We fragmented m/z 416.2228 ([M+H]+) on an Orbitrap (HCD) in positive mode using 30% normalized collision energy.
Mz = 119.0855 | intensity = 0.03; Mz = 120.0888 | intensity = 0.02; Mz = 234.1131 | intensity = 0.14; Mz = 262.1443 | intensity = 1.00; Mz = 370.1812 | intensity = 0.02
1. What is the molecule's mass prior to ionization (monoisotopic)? 415.2147
2. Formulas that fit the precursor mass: C27H29NO3 (+1.9 ppm), C19H30F5NO3 (+2.3 ppm), C19H33F4NO2S (-3.1 ppm), C15H29F4N7S (+3.4 ppm), C21H31F2NO5 (-3.6 ppm); 40 CHNOPSFCl formulas within 5 ppm
3. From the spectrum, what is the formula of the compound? C27H29NO3
4. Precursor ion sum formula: C27H30NO3+
5. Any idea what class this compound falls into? Phenylquinolines
6. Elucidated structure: CCOC(=O)C1=C(C)NC2=C(C(=O)CC(C)(C)C2)C1c1ccc(-c2ccccc2)cc1
7. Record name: ITD-1
